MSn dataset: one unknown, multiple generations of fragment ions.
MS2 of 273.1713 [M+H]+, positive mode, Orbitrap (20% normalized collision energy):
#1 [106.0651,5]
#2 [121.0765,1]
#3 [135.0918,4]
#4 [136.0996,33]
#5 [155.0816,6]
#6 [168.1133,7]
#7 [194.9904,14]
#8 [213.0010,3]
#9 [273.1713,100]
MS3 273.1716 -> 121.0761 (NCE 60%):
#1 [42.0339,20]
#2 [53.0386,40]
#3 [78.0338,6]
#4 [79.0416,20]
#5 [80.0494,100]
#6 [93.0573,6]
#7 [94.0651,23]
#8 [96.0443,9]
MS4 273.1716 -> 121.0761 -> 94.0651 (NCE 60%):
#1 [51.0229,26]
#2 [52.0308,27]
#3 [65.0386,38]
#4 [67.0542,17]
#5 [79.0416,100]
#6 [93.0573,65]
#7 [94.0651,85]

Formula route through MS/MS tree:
C15H21N4O+ -(C8H12N2O)-> C7H9N2+ -(CHN)-> C6H8N+
FORMULA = C15H20N4O
SMILES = CC(c1ccncc1)N(C)C(=O)c1ccn(C(C)C)n1
